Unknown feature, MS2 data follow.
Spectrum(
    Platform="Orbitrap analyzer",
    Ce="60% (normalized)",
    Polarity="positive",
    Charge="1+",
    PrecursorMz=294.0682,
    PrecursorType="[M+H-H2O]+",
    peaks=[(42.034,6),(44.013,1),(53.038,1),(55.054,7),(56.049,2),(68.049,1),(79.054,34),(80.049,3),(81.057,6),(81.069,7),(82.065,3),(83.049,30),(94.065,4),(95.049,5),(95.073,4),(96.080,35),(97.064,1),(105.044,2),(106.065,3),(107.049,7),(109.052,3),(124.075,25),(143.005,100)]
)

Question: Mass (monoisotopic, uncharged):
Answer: 311.0724
Question: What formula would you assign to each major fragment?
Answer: 143.005 C7H5ClF+, 124.075 C7H10NO+, 96.080 C6H10N+, 83.049 C5H7O+, 79.054 C6H7+
Question: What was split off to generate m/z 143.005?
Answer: C8H9NO2
Question: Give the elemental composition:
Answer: C15H15ClFNO3
Question: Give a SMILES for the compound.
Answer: CC(O)(CNC(=O)Cc1c(F)cccc1Cl)c1ccco1
